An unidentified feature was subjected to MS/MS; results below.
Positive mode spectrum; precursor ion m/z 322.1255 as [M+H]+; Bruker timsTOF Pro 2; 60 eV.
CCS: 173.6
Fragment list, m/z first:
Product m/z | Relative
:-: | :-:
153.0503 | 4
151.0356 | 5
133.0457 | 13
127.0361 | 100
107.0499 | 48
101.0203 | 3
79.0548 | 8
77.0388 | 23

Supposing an [M+H]+ ion, M works out to 322.1255 - 1.0073 = 321.1182 Da.
46 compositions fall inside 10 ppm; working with C17H17F2NO3 (+1.8 ppm; RDBE 9).
Sub-formulas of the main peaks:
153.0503 C9H7F2+, loss of C8H11NO3
151.0356 C9H5F2+, loss of C8H13NO3
127.0361 C7H5F2+, loss of C10H13NO3
79.0548 C6H7+, loss of C11H11F2NO3
77.0388 C6H5+, loss of C11H13F2NO3; phenyl
Proposed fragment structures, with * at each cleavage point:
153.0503 *CC(*)Cc1ccc(F)cc1F
151.0356 *CC(*)Cc1ccc(F)cc1F
127.0361 *Cc1ccc(F)cc1F
79.0548 *c1cccc(*)c1
Solution: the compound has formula C17H17F2NO3 and SMILES O=C(Cc1cccc(O)c1)NCC(O)Cc1ccc(F)cc1F.
